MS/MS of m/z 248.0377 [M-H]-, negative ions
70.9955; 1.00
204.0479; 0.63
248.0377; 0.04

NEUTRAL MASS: 249.0460
CANDIDATE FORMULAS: C6H12N5O2PS (+0.2 ppm), C9H9F2NO5 (+0.4 ppm), C7H12ClN5OS (-0.5 ppm), C12H11NO3S (-4.0 ppm), C12H8FNO4 (+5.0 ppm); 12 CHNOPSFCl formulas within 5 ppm
FORMULA: C12H11NO3S
PRECURSOR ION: C12H10NO3S-
RDBE: 8
GROUPS: carboxylic acid; methoxy; benzene ring; thiazole
SMILES: COc1cccc(-c2nc(C)c(C(=O)O)s2)c1
INSTRUMENT: Orbitrap ID-X
COLLISION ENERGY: NCE 20
